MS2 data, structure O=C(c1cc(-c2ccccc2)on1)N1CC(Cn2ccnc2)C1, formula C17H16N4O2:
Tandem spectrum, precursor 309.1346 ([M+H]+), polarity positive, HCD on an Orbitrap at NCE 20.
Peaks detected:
strong (>30%): 309.1347 [C17H17N4O2+]
medium (5-30%): 164.0818 [C8H10N3O+]
weak (<5%): 190.0498 105.0333 81.0446 [C4H5N2+]
